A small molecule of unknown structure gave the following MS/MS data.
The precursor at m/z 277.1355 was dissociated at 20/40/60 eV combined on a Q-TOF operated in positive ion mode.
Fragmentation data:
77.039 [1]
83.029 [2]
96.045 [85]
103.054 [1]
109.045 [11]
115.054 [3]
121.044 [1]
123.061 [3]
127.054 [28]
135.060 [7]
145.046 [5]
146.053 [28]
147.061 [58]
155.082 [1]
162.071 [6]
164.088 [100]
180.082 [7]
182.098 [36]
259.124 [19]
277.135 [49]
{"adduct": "[M+H]+", "fragments": "182.098 C10H13FNO+, 164.088 C10H11FN+, 147.061 C10H8F+, 127.054 C10H7+, 96.045 C5H6NO+", "diagnostic_ions": "109.045 = fluorobenzyl", "formula": "C15H17FN2O2", "rdbe": "8", "smiles": "Cc1oncc1CN1CC(O)CC1c1ccc(F)cc1"}
